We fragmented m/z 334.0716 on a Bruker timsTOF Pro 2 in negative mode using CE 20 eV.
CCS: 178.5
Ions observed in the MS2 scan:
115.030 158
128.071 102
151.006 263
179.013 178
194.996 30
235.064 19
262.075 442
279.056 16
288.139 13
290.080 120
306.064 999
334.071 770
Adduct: [M-H]-
Formula: C14H14ClN5O3
Smiles: O=C(O)C1CCCN(C(=O)c2ccc(-n3cnnn3)cc2Cl)C1
